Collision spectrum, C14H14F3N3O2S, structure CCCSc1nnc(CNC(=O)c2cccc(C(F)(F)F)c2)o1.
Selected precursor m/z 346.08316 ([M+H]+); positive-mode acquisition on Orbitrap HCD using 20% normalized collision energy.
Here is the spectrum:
mz,intensity
120.04755,4
157.04281,18
173.02080,100
230.04246,7
289.06192,3
304.03589,6
346.08235,50
